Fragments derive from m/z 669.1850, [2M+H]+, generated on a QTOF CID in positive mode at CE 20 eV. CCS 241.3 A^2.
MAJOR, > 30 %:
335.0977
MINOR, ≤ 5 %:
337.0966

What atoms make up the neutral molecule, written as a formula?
C15H15FN4O2S
